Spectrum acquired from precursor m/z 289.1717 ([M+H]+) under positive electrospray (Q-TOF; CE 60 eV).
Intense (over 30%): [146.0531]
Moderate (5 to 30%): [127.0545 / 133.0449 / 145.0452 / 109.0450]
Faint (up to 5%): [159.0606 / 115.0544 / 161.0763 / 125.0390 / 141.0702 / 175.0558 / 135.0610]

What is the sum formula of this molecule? C17H21FN2O
Molecular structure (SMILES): N(CCC1CC1)C(=O)N1CC=C(c2ccccc2F)CC1
